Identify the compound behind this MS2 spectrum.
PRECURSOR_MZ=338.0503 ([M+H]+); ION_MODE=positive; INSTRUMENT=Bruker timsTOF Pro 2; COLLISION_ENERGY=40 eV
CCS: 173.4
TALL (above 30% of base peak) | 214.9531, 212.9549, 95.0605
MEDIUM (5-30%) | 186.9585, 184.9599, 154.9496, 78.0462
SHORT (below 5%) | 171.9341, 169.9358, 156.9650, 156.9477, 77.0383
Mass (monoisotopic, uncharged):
337.0426
Formula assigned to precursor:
C14H17BrN3O2+
Which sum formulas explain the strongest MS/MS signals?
212.9549 C8H6BrO2+, 184.9599 C7H6BrO+, 154.9496 C6H4Br+, 95.0605 C5H7N2+, 78.0462 C6H6+
Interpret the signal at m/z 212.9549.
C8H6BrO2+
Q: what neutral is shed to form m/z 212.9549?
C6H11N3
MolecularFormula:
C14H16BrN3O2
Translate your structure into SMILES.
COc1ccc(C(=O)N(C)Cc2nccn2C)cc1Br
